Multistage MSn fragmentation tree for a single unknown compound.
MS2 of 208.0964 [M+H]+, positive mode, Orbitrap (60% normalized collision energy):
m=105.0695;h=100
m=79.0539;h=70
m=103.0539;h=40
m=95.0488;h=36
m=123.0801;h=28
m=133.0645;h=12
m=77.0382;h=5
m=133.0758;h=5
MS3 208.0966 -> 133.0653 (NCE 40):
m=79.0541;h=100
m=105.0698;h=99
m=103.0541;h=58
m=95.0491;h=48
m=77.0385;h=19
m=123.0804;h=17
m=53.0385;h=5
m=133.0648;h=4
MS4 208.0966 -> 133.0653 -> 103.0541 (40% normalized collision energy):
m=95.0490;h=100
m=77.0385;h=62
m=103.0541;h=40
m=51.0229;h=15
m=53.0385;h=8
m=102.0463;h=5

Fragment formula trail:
C11H14NO3+ -(C2H5NO2)-> C9H9O+ -(CH2O)-> C8H7+
Which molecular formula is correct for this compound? C11H13NO3
Molecular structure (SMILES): Cc1cc(C)cc(C(=O)NCC(=O)O)c1
Q: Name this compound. 3,5-dimethylbenzoic acid glycine
